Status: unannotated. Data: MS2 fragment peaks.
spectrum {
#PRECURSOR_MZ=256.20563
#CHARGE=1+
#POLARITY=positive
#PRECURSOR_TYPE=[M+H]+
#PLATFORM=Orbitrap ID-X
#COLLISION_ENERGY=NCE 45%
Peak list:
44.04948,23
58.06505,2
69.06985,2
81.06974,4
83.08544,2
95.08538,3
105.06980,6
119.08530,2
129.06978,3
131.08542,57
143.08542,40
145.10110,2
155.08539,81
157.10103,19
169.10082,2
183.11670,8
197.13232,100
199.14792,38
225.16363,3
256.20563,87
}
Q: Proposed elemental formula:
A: C18H25N
Q: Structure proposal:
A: Cc1ccc2c(c1)C13CCCCC1C(C2)N(C)CC3
Q: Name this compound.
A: N,3-Dimethylmorphinan
